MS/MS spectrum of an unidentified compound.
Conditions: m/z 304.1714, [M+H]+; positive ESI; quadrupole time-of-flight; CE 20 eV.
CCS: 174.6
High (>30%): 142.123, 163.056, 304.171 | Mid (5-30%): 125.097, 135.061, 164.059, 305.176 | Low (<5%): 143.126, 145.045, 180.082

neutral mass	303.1635
precursor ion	C18H23FNO2+
fragments	163.056 C10H8FO+, 145.045 C10H6F+, 142.123 C8H16NO+, 135.061 C9H8F+, 125.097 C8H13O+
formula	C18H22FNO2
smiles	CC1(C)C(NC(=O)C2CC2c2ccc(F)cc2)C2CCOC21
